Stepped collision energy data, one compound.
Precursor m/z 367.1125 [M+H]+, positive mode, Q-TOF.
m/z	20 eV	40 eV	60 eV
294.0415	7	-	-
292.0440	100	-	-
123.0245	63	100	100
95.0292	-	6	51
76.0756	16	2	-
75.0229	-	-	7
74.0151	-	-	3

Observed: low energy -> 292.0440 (C14H11FNO3S+) base peak; high energy -> 123.0245 (C7H4FO+) base peak.
Q: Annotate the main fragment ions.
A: 292.0440 C14H11FNO3S+; 123.0245 C7H4FO+; 95.0292 C6H4F+; 76.0756 C3H10NO+
Q: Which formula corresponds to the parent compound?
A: C17H19FN2O4S
Q: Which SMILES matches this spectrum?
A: CN(CCO)S(=O)(=O)c1ccccc1CNC(=O)c1ccccc1F
